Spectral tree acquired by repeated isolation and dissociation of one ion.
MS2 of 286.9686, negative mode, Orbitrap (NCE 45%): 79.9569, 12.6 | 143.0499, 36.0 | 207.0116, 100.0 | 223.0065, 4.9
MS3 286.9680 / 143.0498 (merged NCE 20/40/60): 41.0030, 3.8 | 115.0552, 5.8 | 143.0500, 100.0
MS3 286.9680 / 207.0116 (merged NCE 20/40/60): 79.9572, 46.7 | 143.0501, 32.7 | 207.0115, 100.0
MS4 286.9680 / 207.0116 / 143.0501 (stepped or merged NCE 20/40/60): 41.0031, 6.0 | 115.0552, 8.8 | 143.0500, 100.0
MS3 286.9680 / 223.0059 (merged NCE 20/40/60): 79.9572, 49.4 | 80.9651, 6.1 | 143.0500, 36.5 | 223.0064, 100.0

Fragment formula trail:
C10H7O6S2-, minus O3S gives C10H7O3S-
1. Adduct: [M-H]-
2. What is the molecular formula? C10H8O6S2
3. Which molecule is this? 1,5-NAPHTHALENEDISULFONIC ACID
4. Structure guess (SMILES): O=S(=O)(O)c1cccc2c(S(=O)(=O)O)cccc12
